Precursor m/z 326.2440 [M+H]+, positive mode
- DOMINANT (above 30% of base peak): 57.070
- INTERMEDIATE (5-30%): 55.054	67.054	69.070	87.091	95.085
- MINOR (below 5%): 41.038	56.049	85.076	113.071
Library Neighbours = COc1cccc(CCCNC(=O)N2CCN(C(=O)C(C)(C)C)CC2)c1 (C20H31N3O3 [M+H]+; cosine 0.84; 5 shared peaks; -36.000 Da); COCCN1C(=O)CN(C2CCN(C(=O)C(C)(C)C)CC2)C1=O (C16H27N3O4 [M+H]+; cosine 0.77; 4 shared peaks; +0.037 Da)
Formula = C17H31N3O3
Fragments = 87.091 C4H11N2+, 69.070 C5H9+, 57.070 C4H9+
Groups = amide, urea, piperazine
Smiles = CC1(C)CC(NC(=O)N2CCN(C(=O)C(C)(C)C)CC2)CCO1
Instrument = Orbitrap ID-X
Collision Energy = NCE 60%
